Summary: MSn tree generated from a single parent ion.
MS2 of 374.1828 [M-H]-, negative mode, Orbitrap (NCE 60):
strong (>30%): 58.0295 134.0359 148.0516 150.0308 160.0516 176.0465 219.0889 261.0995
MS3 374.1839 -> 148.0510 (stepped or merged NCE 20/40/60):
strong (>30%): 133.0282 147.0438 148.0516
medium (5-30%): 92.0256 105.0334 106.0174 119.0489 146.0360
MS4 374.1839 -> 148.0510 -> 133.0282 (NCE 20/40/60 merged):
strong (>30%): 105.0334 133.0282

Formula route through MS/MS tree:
C18H24N5O4- -(C11H18N2O3)-> C7H6N3O- -(CH3)-> C6H3N3O-
Molecular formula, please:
C18H25N5O4
Proposed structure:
COc1ccc(NC(=O)C2CCNC(=O)C2)c(N2CCN(C(C)=O)CC2)n1
